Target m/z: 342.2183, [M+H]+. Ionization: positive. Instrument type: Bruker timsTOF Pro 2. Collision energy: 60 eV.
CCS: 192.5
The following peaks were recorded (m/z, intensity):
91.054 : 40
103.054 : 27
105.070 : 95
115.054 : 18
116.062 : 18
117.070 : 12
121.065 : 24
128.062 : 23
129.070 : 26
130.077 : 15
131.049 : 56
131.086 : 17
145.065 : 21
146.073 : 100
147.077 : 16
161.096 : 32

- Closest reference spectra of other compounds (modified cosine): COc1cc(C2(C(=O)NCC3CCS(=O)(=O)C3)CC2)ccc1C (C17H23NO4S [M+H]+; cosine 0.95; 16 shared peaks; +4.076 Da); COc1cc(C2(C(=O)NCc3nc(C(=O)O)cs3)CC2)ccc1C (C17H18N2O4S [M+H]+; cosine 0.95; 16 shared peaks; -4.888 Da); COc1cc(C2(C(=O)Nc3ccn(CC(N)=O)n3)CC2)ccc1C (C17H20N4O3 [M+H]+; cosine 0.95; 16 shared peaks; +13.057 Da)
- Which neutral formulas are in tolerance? C20H27N3O2 (+2.0 ppm), C16H33ClFNO3 (-6.7 ppm), C10H31N9S2 (-9.8 ppm), C16H23N9 (+9.9 ppm); 30 CHNOPSFCl formulas within 10 ppm
- Chemical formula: C20H27N3O2
- PRECURSOR_FORMULA: C20H28N3O2+
- Write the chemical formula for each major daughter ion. 161.096 C11H13O+; 146.073 C8H8N3+; 131.049 C9H7O+; 129.070 C10H9+; 121.065 C8H9O+; 105.070 C8H9+; 103.054 C8H7+; 91.054 C7H7+
- Structure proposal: CCC(C)n1nc(NC(=O)C2(c3ccc(C)c(OC)c3)CC2)cc1C
